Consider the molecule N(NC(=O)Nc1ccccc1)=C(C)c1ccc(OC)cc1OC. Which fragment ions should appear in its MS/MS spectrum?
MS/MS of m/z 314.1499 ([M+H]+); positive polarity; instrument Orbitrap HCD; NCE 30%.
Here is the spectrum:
mz[221.092]=100 C11H13N2O3+,mz[178.086]=84 C10H12NO2+,mz[195.112]=56 C10H15N2O2+,mz[244.107]=10,mz[57.044]=9 C2H5N2+,mz[151.075]=8,mz[314.149]=8 C17H20N3O3+,mz[163.075]=7 C10H11O2+
